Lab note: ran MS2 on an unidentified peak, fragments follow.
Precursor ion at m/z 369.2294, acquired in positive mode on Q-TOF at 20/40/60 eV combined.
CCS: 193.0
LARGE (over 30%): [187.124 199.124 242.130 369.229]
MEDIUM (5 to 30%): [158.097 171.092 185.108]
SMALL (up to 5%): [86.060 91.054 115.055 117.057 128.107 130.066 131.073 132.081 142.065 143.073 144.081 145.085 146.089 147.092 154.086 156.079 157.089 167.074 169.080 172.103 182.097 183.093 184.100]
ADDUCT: [M+H]+
FORMULA: C21H28N4O2
SMILES: Cc1ccccc1-n1nc(C)c(CNC(=O)N2CC(O)CC2C2CC2)c1C
NAME: 2-cyclopropyl-N-{[3,5-dimethyl-1-(2-methylphenyl)-1H-pyrazol-4-yl]methyl}-4-hydroxypyrrolidine-1-carboxamide
